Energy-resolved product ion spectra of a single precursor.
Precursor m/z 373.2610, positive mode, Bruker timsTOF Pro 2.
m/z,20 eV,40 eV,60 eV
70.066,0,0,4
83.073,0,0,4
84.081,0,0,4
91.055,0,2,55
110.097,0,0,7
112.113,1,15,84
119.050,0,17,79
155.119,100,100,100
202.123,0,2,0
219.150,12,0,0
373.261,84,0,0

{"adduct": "[M+H]+", "fragments": "219.150 C13H19N2O+; 155.119 C8H15N2O+; 119.050 C8H7O+; 112.113 C7H14N+; 91.055 C7H7+", "formula": "C21H32N4O2", "smiles": "C1(CNC(=O)NC2CCN(C(=O)c3ccc(C)cc3)CC2)CCN(C)CC1"}
